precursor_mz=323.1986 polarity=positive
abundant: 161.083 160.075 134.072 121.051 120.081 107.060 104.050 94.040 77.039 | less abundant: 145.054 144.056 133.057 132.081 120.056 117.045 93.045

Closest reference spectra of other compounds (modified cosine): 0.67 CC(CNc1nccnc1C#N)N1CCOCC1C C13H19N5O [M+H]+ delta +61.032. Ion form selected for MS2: [M+H]+. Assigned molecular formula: C18H22N6. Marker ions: 77.039 = phenyl. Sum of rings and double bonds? 11. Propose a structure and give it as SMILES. CC(CN1CCN(c2ccccc2)CC1)Nc1nccnc1C#N. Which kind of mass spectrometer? Bruker timsTOF Pro 2. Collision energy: 60 eV. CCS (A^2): 182.4.
